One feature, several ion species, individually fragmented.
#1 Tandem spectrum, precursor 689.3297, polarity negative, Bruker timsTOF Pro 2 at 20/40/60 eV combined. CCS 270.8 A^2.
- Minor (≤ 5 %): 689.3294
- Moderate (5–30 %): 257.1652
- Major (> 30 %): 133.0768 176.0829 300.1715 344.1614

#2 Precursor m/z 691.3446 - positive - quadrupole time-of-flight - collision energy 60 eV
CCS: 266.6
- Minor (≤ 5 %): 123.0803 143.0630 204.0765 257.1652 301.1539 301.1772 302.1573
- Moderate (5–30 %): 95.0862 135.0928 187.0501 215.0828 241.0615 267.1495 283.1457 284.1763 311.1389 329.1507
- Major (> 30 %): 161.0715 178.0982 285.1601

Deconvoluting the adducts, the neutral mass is 345.1685 from 689.3297 as [2M-H]-; 345.1687 from 691.3446 as [2M+H]+.
1. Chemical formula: C18H23N3O4
2. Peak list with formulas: from the [2M+H]+ precursor, 285.1601 C17H21N2O2+; 267.1495 C17H19N2O+; 241.0615 C13H9N2O3+; 178.0982 C9H12N3O+; 161.0715 C9H9N2O+
3. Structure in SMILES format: NC(=O)N1CCc2ccc(NC(=O)C3(C(=O)O)CCCCCC3)cc21
